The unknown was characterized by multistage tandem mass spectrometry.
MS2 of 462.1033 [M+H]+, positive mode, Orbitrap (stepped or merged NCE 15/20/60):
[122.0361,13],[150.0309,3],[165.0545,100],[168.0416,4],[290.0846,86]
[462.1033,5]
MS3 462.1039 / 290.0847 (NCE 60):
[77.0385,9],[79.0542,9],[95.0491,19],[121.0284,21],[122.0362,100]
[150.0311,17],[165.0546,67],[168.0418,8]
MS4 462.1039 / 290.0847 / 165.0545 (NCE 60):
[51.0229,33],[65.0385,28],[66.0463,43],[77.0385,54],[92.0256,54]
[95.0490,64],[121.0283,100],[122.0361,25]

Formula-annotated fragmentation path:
C22H24NO6S2+, minus C7H8O3S gives C15H16NO3S+, minus C6H7NS gives C9H9O3+
{"formula": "C22H23NO6S2", "smiles": "COc1ccc(S(=O)(=O)C(CNC(=O)c2cccc(OC)c2OC)c2cccs2)cc1"}
